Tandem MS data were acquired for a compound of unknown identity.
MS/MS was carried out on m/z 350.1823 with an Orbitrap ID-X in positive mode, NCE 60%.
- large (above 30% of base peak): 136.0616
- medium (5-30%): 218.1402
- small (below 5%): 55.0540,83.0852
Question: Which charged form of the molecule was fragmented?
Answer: [M+H]+
Question: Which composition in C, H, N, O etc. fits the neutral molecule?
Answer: C16H23N5O4
Question: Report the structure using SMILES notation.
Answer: OCC1OC(n2cnc3c(NC4CCCCC4)ncnc32)C(O)C1O
Question: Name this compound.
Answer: N6-Cyclohexyladenosine
